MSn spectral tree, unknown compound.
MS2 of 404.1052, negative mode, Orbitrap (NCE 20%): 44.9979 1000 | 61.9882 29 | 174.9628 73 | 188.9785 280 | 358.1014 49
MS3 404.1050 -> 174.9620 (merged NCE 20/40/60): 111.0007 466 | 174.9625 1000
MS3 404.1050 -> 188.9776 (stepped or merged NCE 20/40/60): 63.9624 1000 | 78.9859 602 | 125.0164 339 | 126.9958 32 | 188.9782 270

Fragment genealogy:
C16H23ClN3O5S- -(C10H19N3O3)-> C6H4ClO2S-
C16H23ClN3O5S- -(C9H17N3O3)-> C7H6ClO2S-
ADDUCT	[M+HCOO]-
FORMULA	C15H22ClN3O3S
SMILES	CCN1CCN(C(=O)NCCS(=O)(=O)c2ccc(Cl)cc2)CC1
